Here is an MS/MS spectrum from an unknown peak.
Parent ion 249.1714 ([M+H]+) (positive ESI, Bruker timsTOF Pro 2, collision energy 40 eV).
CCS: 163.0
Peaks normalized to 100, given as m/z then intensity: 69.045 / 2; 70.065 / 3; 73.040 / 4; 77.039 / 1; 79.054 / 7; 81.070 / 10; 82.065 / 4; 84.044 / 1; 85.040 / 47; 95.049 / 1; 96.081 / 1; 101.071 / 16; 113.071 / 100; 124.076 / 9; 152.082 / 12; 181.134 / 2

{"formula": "C13H20N4O", "smiles": "O=C(NCCCn1ccnc1)N1CCC12CCC2"}
